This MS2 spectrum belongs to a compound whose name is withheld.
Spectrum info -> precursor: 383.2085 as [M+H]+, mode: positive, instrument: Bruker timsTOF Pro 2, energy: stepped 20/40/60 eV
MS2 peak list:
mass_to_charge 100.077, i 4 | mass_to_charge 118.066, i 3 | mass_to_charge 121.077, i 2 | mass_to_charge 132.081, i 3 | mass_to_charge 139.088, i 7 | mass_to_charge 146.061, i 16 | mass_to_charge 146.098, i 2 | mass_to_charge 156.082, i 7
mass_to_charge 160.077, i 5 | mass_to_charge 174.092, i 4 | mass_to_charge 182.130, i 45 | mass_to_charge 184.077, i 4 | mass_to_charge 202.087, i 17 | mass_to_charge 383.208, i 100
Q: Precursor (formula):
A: C21H27N4O3+
Q: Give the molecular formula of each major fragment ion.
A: 202.087 C12H12NO2+; 184.077 C12H10NO+; 182.130 C9H16N3O+; 160.077 C10H10NO+; 156.082 C11H10N+; 146.061 C9H8NO+; 139.088 C7H11N2O+; 100.077 C5H10NO+
Q: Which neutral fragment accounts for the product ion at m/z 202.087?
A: C9H15N3O
Q: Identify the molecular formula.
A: C21H26N4O3
Q: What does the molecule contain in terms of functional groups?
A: amide, lactam, benzene ring, morpholine, pyrazole
Q: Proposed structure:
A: Cc1cnn(CC2CN(C(=O)CCCc3ccc4c(c3)CC(=O)N4)CCO2)c1
